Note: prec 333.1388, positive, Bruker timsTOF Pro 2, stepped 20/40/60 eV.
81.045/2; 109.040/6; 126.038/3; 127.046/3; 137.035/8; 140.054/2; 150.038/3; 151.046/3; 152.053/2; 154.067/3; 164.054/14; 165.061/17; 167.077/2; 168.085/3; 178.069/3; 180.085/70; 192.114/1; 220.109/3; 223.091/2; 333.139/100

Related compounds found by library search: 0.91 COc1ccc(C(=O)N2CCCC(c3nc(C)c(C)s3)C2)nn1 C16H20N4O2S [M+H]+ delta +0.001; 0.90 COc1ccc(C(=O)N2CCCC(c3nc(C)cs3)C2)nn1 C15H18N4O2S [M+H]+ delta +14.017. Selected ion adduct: [M+H]+. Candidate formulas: C16H20N4O2S (+2.5 ppm), C21H20N2S (-9.6 ppm), C13H22Cl2N6 (+9.7 ppm); 66 CHNOPSFCl formulas within 10 ppm. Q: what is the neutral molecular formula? C16H20N4O2S. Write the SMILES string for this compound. CCc1csc(C2CCCN(C(=O)c3ccc(OC)nn3)C2)n1. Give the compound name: 3-[3-(4-ethyl-1,3-thiazol-2-yl)piperidine-1-carbonyl]-6-methoxypyridazine.
